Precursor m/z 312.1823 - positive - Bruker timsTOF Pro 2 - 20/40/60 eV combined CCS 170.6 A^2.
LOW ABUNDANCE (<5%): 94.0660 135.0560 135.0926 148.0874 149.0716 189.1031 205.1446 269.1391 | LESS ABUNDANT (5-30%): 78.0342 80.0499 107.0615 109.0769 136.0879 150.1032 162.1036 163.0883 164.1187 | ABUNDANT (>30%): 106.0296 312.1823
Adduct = [M+H]+
Formula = C17H21N5O
Smiles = Cc1cnc(C)c(N2CCCN(C(=O)c3ccncc3)CC2)n1
Name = 1-(3,6-dimethylpyrazin-2-yl)-4-(pyridine-4-carbonyl)-1,4-diazepane
